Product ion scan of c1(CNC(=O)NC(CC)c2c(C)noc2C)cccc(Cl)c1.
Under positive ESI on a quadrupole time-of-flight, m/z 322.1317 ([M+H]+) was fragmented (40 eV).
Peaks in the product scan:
(77.039, 11)
(79.055, 13)
(80.050, 16)
(81.058, 23)
(94.066, 16)
(95.074, 20)
(96.082, 100)
(97.066, 8)
(98.061, 11)
(125.016, 96)
(138.092, 93)
(181.098, 34)
Ion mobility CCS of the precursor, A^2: 169.6
